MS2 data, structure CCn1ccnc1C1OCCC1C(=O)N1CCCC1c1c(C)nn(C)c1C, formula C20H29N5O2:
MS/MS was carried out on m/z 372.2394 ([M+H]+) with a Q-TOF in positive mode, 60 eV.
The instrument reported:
[82.053,18] [C4H6N2+]  [109.077,19] [C6H9N2+]  [119.061,21] [C7H7N2+]  [121.077,100] [C7H9N2+]  [125.072,21] [C6H9N2O+]  [135.092,21] [C8H11N2+]  [136.100,25] [C8H12N2+]  [137.108,50] [C8H13N2+]  [147.092,20] [C9H11N2+]  [149.108,41] [C9H13N2+]  [163.124,17] [C10H15N2+]  [167.119,36] [C9H15N2O+]
